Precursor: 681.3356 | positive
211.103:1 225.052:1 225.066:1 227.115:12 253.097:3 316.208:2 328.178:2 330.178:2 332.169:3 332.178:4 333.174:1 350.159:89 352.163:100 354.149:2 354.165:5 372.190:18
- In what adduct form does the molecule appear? [2M+Na]+
- Neutral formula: C18H23N3O3
- Calc. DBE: 9
- Write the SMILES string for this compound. O=C(NCC(=O)N1CCc2ccccc21)N1CC2(CCOCC2)C1
- Which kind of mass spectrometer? Bruker timsTOF Pro 2
- Energy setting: stepped 20/40/60 eV
- CCS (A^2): 264.3
